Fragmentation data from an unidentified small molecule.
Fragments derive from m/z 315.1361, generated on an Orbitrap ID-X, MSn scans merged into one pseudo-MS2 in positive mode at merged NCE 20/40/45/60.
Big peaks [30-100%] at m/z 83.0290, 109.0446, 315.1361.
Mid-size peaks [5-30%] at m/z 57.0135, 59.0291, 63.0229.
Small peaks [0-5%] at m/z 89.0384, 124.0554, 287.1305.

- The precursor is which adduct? [M+H]+
- Calculate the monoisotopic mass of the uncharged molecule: 314.1291
- What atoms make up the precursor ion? C15H16FN6O+
- Assign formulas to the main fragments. 109.0446 C7H6F+, 89.0384 C7H5+
- What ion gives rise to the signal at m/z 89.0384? C7H5+
- Proposed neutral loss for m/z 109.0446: C8H10N6O
- Are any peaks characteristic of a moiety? 109.0446 = fluorobenzyl
- Formula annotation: C15H15FN6O
- rdbe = 11
- Which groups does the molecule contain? benzene ring; morpholine; pyrimidine; aryl fluoride
- Predicted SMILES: Fc1ccc(Cn2nnc3c(N4CCOCC4)ncnc32)cc1
